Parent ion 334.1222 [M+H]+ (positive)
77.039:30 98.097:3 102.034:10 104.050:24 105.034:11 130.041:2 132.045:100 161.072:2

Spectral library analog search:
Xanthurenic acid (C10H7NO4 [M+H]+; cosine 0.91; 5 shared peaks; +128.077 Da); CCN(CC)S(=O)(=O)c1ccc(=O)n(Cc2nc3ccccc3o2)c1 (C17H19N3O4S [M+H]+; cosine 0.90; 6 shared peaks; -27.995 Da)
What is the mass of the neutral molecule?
333.1147
Candidate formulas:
C16H19N3O3S (+0.6 ppm), C11H20ClN7OS (+3.2 ppm), C8H24ClN7OS2 (-6.9 ppm), C13H20ClF4NO2 (+9.2 ppm); 65 CHNOPSFCl formulas within 10 ppm
Molecular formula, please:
C16H19N3O3S
Assign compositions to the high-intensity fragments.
132.045 C8H6NO+, 104.050 C7H6N+, 77.039 C6H5+
Informative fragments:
77.039 = phenyl
Substructure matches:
nitrile; sulfonamide; benzene ring
Give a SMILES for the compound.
N#CCCN(CC1CCC1)S(=O)(=O)Cc1noc2ccccc12
Instrument:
Bruker timsTOF Pro 2
Collision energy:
40 eV
CCS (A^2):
170.9
